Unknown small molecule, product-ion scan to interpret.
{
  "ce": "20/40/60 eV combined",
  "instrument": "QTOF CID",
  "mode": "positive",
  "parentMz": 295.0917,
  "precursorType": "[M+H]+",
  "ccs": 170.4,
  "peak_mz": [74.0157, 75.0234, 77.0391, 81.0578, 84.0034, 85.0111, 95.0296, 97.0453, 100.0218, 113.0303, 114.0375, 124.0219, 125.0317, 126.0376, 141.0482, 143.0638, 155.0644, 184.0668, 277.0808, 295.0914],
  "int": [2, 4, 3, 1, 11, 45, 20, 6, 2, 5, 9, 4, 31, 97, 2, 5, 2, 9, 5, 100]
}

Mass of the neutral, [M+H]+ basis: 295.0917 - 1.0073 = 294.0844 Da
Mass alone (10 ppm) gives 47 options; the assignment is C14H15FN2O2S, error +2.0 ppm, RDBE 8.
Taking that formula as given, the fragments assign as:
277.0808 C14H14FN2OS+, loss of water (H2O)
184.0668 C8H12N2OS+, loss of C6H4FO
143.0638 C6H11N2S+, loss of C8H5FO2
126.0376 C6H8NS+, loss of C8H8FNO2
124.0219 C6H6NS+, loss of C8H10FNO2
114.0375 C5H8NS+, loss of C9H8FNO2
97.0453 C6H6F+, loss of C8H10N2O2S
95.0296 C6H4F+, loss of C8H12N2O2S
75.0234 C6H3+, loss of C8H13FN2O2S
Fragment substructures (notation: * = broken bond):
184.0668 *CC(=O)NCCc1csc(C)n1
143.0638 *NCCc1csc(C)n1
126.0376 *CCc1csc(C)n1
124.0219 *CCc1csc(C)n1
Compound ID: 2-(4-fluorophenoxy)-N-[2-(2-methyl-1,3-thiazol-4-yl)ethyl]acetamide; molecular formula C14H15FN2O2S; SMILES c1cc(F)ccc1OCC(=O)NCCc1csc(C)n1
